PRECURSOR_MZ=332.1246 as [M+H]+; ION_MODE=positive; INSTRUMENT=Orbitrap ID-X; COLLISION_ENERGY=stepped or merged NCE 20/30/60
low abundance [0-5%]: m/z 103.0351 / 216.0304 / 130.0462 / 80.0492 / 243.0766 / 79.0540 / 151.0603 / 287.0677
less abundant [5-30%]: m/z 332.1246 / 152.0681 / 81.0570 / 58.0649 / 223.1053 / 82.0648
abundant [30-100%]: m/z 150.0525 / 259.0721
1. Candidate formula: C11H20F3N3O3S
2. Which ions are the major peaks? 259.0721 C8H14F3N2O2S+, 223.1053 C9H14F3N2O+, 152.0681 C6H9F3N+, 150.0525 C6H7F3N+, 58.0649 C3H8N+
3. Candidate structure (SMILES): C1C(S(=O)(=O)N(C)C)C(C(F)(F)F)CN1CC(=O)NCC
